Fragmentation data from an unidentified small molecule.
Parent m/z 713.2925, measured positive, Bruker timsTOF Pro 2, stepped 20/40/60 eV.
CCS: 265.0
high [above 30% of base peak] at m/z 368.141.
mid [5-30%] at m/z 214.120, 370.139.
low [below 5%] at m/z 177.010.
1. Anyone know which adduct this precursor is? [2M+Na]+
2. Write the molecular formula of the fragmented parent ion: C36H46N6NaO4S2+
3. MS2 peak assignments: 214.120 C12H17NNaO+
4. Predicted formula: C18H23N3O2S
5. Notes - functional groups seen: alcohol, urea, benzene ring, thiazole
6. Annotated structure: Cc1cnc(CNC(=O)N(CCCO)C2CCc3ccccc32)s1
